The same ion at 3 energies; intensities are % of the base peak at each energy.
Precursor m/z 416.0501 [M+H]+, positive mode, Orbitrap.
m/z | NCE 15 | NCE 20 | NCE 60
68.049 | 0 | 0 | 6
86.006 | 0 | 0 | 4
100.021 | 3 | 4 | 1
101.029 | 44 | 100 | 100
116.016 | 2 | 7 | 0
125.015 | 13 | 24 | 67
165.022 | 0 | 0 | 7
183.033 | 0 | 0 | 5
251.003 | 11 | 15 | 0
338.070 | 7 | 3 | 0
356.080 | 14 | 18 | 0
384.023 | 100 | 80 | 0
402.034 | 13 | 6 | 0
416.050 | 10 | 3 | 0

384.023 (C15H15ClN3O3S2+) dominates at low energy and 101.029 (C4H7NS+) at high energy.
fragments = 402.034 C15H17ClN3O4S2+; 384.023 C15H15ClN3O3S2+; 356.080 C15H19ClN3O3S+; 125.015 C7H6Cl+; 101.029 C4H7NS+
formula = C16H18ClN3O4S2
smiles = COC(=O)c1cn(Cc2ccc(Cl)cc2)nc1S(=O)(=O)N1CCSCC1
